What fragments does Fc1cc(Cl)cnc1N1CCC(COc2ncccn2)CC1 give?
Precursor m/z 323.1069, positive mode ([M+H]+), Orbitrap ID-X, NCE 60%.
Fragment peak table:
69.0698   21 | 81.0698   14 | 147.0120   8 | 159.0120   82 | 173.0279   25 | 185.0278   13 | 199.0435   15 | 227.0749   100
